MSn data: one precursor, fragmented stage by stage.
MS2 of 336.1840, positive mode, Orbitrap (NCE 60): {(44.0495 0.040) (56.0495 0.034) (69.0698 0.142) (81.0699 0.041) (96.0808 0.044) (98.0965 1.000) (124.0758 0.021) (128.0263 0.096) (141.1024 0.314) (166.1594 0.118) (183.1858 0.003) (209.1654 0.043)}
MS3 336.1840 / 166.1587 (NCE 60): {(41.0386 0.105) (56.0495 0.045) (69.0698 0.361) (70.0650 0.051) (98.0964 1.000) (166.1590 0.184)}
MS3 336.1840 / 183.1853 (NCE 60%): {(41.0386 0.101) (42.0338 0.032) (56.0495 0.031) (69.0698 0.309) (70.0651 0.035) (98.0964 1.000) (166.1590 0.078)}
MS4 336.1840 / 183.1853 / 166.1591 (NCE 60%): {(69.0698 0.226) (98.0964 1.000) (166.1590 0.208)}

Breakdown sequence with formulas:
C18H27ClN3O+, minus C7H7ClN2O gives C11H20N+
C18H27ClN3O+, minus C7H4ClNO gives C11H23N2+, minus H3N gives C11H20N+
ADDUCT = [M+H]+
FORMULA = C18H26ClN3O
SMILES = O=C(NCC1CCN(C2CCCC2)CC1)Nc1ccccc1Cl
NAME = 1-(2-Chlorophenyl)-3-((1-cyclopentylpiperidin-4-yl)methyl)urea
